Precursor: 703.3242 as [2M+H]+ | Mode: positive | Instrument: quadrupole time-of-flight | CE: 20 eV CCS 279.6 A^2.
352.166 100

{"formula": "C20H21N3O3", "fragments": "352.166 C20H22N3O3+", "rdbe": "12"}
